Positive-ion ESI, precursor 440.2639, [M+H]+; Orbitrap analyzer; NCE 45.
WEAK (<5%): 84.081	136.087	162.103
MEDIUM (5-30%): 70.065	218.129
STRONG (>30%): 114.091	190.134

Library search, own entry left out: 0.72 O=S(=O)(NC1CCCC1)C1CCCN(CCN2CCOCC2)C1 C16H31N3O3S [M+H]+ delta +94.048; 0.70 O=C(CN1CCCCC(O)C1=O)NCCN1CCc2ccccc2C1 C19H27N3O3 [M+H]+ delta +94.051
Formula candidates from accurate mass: C19H33F4N5O2 (-0.9 ppm), C18H34N9O2P (-1.6 ppm), C24H33N5O3 (-3.9 ppm), C21H36F3NO5 (+4.7 ppm); 33 CHNOPSFCl formulas within 5 ppm
State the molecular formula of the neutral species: C24H33N5O3
Give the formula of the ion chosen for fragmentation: C24H34N5O3+
In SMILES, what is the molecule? Cc1cc(C)nc(N2CCCC(C(=O)Nc3ccccc3OCCN3CCOCC3)C2)n1
Molecule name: EiM08-38574
